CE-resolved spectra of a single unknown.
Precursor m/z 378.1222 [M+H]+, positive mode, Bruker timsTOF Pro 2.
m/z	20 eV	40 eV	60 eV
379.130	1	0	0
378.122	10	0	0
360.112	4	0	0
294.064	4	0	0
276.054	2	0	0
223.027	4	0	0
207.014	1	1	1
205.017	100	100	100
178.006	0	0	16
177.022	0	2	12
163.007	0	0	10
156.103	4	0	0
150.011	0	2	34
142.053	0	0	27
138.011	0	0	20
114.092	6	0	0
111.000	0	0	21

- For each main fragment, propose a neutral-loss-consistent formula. 205.017 C10H6ClN2O+, 177.022 C9H6ClN2+, 142.053 C9H6N2+, 111.000 C6H4Cl+
- Top-ranked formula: C18H20ClN3O4
- What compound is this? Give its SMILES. O=C(c1cnn(-c2ccc(Cl)cc2)c1)N(CCC(=O)O)C1CCOCC1
- Name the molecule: 3-{1-[1-(4-chlorophenyl)-1H-pyrazol-4-yl]-N-(oxan-4-yl)formamido}propanoic acid
